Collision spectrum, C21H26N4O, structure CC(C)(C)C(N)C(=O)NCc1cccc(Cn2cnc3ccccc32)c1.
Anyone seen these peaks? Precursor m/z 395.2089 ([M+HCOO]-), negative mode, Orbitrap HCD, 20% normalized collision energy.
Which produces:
<peaks>
1) 44.998 100.0
2) 349.204 17.4
</peaks>
